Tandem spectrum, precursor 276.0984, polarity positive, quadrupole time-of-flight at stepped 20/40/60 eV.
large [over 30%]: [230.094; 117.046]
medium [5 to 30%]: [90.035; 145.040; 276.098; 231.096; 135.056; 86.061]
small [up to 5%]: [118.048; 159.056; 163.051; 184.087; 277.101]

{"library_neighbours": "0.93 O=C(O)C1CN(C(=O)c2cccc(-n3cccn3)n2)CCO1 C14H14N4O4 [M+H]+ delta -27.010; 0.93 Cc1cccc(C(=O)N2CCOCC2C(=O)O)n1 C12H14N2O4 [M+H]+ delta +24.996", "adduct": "[M+H]+", "formula": "C13H13N3O4", "fragments": "230.094 C12H12N3O2+; 117.046 C7H5N2+; 90.035 C6H4N+", "neutral_losses": "CH2O2 (formic acid (or H2O + CO)) to 230.094", "rdbe": "9", "smiles": "Cc1nc(C(=O)N2CCOCC2C(=O)O)ccc1C#N"}
